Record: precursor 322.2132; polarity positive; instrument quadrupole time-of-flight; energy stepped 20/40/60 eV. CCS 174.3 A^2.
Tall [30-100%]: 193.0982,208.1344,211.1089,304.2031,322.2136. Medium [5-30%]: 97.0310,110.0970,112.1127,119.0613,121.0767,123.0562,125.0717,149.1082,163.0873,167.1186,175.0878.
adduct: [M+H]+
neutral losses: H2O (water) to 304.2031
formula: C17H27N3O3
smiles: CCn1ccnc1C1OCCC1C(=O)N(C)CC1(O)CCCC1
